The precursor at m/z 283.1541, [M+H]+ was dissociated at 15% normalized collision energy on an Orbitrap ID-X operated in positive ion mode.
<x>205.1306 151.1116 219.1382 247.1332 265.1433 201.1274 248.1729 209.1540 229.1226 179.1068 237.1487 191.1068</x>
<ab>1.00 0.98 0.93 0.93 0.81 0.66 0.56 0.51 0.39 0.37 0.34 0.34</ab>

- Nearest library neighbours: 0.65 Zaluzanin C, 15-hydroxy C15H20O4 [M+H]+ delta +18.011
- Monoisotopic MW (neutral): 282.1467
- Which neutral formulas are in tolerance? C15H22O5 (+0.4 ppm), C9H15FN10 (+1.1 ppm), C13H24F2O2S (+1.1 ppm), C12H23FO6 (-3.7 ppm), C16H18N4O (-4.4 ppm); 10 CHNOPSFCl formulas within 5 ppm
- Elemental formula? C15H22O5
- What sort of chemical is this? Terpene lactones
- SMILES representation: CC1CCC2C(C)C(=O)OC3OC4(C)CCC1C32OO4
- Compound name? artemisinin
- Known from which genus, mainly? Artemisia
